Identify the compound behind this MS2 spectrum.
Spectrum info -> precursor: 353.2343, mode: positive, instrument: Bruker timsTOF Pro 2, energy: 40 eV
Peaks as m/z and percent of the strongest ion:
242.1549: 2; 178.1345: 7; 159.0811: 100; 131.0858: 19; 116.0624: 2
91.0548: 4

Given [M+H]+, one obtains M = 353.2343 - 1.0073 = 352.2270 Da.
Searched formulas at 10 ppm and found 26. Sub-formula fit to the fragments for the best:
C18H29FN4O2 -1.2 ppm, 100%
C21H28N4O +2.0 ppm, 100%
C19H33N2O2P -2.7 ppm, 98%
C18H32N4OS -7.5 ppm, 98%
C21H33FOS +9.7 ppm, 98%
Fragment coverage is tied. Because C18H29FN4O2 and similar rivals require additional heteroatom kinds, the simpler C21H28N4O is chosen (+2.0 ppm; RDBE 10).
Formulas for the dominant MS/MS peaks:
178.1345 C10H16N3+, loss of C11H13NO
159.0811 C11H11O+, loss of C10H18N4
131.0858 C10H11+, loss of C11H18N4O
91.0548 C7H7+, loss of C14H22N4O; benzyl/tropylium
Q: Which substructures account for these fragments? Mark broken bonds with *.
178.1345 *C1CCCN(c2cc(C)nn2C)C1
159.0811 *C(=O)c1ccc(C)c2c1CCC2
131.0858 *c1ccc(C)c2c1CCC2
The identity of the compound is Cc1cc(N2CCCC(NC(=O)c3ccc(C)c4c3CCC4)C2)n(C)n1, formula C21H28N4O.
